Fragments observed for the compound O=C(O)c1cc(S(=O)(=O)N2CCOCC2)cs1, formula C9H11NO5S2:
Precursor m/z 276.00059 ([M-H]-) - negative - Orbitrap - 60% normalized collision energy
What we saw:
82.99551 1.00 [C4H3S-], 146.95732 0.33 [C4H3O2S2-], 124.02203 0.20, 63.96193 0.18 [O2S-], 64.96974 0.13 [HO2S-], 187.98369 0.12 [C6H6NO2S2-], 56.97993 0.10, 150.02230 0.08 [C4H8NO3S-]
